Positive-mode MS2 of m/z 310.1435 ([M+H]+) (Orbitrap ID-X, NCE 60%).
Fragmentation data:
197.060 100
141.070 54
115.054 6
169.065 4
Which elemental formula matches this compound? C19H19NO3
What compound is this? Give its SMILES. O=C(c1ccc(Oc2ccccc2)cc1)N1C2CCC1COC2
